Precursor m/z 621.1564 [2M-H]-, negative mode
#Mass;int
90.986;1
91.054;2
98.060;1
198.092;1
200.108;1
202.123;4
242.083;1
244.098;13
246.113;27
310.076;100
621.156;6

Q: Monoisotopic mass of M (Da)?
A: 311.0827
Q: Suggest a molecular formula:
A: C14H17NO5S
Q: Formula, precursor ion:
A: C28H33N2O10S2-
Q: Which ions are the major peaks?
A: 310.076 C14H16NO5S-; 246.113 C14H16NO3-; 244.098 C14H14NO3-
Q: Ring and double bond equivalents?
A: 7
Q: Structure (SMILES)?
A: O=C(O)c1cccc(CCNC(=O)C2CCS(=O)(=O)C2)c1
Q: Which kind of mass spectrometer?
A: Bruker timsTOF Pro 2
Q: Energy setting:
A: 20/40/60 eV combined
Q: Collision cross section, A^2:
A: 251.2
